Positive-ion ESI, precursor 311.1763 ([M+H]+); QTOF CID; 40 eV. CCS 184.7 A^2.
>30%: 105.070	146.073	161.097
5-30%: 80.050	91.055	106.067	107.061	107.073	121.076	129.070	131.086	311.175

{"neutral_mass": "310.1681", "precursor_ion": "C19H23N2O2+", "fragments": "161.097 C11H13O+, 146.073 C10H10O+, 131.086 C10H11+, 121.076 C7H9N2+, 107.061 C6H7N2+, 106.067 C7H8N+, 105.070 C8H9+, 91.055 C7H7+", "formula": "C19H22N2O2", "rdbe": "10", "groups": "amide, methoxy, benzene ring, pyridine", "smiles": "COc1cc(C2(C(=O)NC(C)c3ccncc3)CC2)ccc1C"}
